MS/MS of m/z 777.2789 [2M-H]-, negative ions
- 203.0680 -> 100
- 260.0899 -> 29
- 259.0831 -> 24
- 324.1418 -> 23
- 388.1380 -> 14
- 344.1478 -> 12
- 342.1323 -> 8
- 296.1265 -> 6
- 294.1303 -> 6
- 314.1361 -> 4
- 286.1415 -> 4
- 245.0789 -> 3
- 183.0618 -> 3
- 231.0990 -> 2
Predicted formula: C21H21F2NO4
Which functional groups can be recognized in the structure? carboxylic acid; amide; benzene ring; aryl fluoride
What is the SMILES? Cc1cc(F)ccc1-c1ccc(C(=O)N(CC(=O)O)C2CCOCC2)cc1F
Instrument: Bruker timsTOF Pro 2
Collision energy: 60 eV
CCS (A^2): 277.0
